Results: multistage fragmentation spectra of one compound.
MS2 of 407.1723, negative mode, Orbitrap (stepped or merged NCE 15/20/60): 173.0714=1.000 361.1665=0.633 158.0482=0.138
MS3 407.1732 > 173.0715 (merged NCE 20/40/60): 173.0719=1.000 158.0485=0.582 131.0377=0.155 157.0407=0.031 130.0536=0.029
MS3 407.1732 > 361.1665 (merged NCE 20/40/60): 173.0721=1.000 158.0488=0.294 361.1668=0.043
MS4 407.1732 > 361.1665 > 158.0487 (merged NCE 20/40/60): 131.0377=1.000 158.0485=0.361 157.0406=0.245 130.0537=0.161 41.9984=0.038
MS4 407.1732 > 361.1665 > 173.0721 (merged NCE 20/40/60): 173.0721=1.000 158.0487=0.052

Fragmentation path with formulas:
C22H23N4O4- -(C12H14N2O3)-> C10H9N2O-
C22H23N4O4- -(CH2O2)-> C21H21N4O2- -(C12H15N2O)-> C9H6N2O-
C22H23N4O4- -(CH2O2)-> C21H21N4O2- -(C11H12N2O)-> C10H9N2O-
- Adduct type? [M+HCOO]-
- Top-ranked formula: C21H22N4O2
- Connectivity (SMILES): Cn1c(=O)ccc2ccc(NC(=O)NCCN3CCc4ccccc43)cc21
